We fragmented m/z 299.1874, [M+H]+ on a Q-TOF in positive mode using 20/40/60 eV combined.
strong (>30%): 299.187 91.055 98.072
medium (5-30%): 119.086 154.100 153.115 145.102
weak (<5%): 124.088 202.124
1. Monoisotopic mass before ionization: 298.1794
2. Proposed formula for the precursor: C17H23N4O+
3. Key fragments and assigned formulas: 119.086 C9H11+, 98.072 C4H8N3+, 91.055 C7H7+
4. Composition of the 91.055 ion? C7H7+
5. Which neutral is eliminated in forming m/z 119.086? C8H12N4O
6. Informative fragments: 91.055 = benzyl/tropylium
7. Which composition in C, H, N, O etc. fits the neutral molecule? C17H22N4O
8. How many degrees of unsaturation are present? 9
9. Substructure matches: amide; benzene ring
10. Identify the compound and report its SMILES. CCC(C(=O)N1CC(n2nc(C)nc2C)C1)c1ccccc1
11. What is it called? 1-[3-(3,5-dimethyl-1H-1,2,4-triazol-1-yl)azetidin-1-yl]-2-phenylbutan-1-one
